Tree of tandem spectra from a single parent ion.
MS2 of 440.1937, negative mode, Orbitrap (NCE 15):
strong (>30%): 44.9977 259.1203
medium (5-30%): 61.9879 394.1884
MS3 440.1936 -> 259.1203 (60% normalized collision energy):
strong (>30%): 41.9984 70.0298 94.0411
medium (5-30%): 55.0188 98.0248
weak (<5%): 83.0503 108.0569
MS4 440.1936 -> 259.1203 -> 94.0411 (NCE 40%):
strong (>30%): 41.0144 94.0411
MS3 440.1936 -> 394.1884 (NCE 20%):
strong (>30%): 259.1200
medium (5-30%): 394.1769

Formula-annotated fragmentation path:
C22H26N5O5- -(C9H11NO3)-> C13H15N4O2- -(C9H11NO2)-> C4H4N3-
C22H26N5O5- -(CH2O2)-> C21H24N5O3-
{"adduct": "[M+HCOO]-", "formula": "C21H25N5O3", "smiles": "COc1ccccc1N1CC(C(=O)NC2CCCN(c3ncccn3)C2)CC1=O"}
